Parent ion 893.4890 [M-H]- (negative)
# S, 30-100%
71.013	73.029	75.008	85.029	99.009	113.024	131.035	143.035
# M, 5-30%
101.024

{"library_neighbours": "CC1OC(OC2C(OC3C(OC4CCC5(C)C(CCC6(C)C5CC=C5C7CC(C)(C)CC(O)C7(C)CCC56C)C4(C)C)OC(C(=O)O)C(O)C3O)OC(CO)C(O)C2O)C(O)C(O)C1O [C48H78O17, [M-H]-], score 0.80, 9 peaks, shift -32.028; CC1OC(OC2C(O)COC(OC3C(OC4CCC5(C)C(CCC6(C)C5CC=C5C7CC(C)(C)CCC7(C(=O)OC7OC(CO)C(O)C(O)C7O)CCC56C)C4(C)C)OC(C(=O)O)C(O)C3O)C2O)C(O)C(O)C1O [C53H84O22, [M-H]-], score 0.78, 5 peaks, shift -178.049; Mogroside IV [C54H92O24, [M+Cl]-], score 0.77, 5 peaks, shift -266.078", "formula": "C47H74O16", "precursor_ion": "C47H73O16-", "fragments": "131.035 C5H7O4-, 99.009 C4H3O3-, 85.029 C4H5O2-, 75.008 C2H3O3-, 71.013 C3H3O2-", "class": "Prenol lipids / Terpene glycosides", "smiles": "CC1OC(OC2C(O)C(C(=O)O)OC(OC3CCC4(C)C(CCC5(C)C4C=CC4=C6CC(C)(C)CC(O)C6(C)CCC45C)C3(C)C)C2OC2OCC(O)C(O)C2O)C(O)C(O)C1O", "name": "challenge-149", "instrument": "Orbitrap ID-X", "collision_energy": "stepped or merged NCE 20/45/60"}
